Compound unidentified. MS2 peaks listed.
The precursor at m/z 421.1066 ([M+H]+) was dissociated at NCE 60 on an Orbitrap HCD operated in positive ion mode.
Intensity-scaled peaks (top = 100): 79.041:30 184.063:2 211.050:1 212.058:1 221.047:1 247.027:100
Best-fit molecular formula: C22H17ClN4O3
Candidate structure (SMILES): Cn1nc(CC(=O)Nc2ccc(Oc3ccncc3)c(Cl)c2)c2ccccc2c1=O
